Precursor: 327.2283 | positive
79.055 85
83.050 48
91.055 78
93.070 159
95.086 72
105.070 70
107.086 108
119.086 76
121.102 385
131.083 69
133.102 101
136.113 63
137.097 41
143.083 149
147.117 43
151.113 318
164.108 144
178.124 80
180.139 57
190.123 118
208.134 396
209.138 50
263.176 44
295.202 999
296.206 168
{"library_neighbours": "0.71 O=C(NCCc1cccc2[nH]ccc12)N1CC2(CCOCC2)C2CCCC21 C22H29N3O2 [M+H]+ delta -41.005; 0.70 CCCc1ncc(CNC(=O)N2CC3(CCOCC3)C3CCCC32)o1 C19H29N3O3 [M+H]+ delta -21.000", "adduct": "[M+H]+", "candidate_formulas": "C17H30N2O4 (+1.4 ppm), C14H31FN2O5 (-2.1 ppm), C15H32F2N2OS (+2.1 ppm), C18H31FN2S (+5.6 ppm), C17H33ClF2O (+6.8 ppm); 18 CHNOPSFCl formulas within 10 ppm", "formula": "C17H30N2O4", "fragments": "295.202 C16H27N2O3+, 208.134 C12H18NO2+, 151.113 C10H15O+, 121.102 C9H13+, 93.070 C7H9+", "rdbe": "4", "groups": "methoxy, urea, pyrrolidine", "smiles": "COCC(COC)NC(=O)N1CC2(CCOCC2)C2CCCC21", "instrument": "Bruker timsTOF Pro 2", "collision_energy": "40 eV", "ccs": "178.5"}
